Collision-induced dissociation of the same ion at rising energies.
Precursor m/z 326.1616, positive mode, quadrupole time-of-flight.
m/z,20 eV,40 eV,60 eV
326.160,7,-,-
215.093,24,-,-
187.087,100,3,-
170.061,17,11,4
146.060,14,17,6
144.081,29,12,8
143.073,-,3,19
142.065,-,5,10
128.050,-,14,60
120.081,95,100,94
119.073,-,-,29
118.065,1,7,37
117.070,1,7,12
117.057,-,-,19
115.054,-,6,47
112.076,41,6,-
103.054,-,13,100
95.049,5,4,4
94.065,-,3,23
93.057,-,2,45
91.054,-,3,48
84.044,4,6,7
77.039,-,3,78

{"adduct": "[M+H]+", "formula": "C17H19N5O2", "smiles": "CC(NC(=O)C=C1CCC1)c1ccc(-n2cc(C(N)=O)nn2)cc1"}
